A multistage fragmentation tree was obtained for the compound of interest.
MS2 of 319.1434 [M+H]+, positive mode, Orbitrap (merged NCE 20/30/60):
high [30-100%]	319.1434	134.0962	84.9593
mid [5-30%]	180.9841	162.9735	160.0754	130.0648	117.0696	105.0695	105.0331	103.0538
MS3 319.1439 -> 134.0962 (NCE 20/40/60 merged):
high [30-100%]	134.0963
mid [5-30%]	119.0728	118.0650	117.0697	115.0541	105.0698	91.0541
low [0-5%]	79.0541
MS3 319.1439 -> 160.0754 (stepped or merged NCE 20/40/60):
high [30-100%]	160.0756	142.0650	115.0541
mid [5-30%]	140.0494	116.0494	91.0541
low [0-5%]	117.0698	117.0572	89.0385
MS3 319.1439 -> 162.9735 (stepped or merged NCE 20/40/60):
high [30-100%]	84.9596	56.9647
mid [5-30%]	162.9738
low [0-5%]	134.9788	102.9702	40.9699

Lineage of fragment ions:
C20H19N2O2+ -(C11H7NO2)-> C9H12N+
C20H19N2O2+ -(C10H9NO)-> C10H10NO+
FORMULA: C20H18N2O2
SMILES: O=C(Cc1cc(-c2ccccc2)on1)N1CCc2ccccc2C1
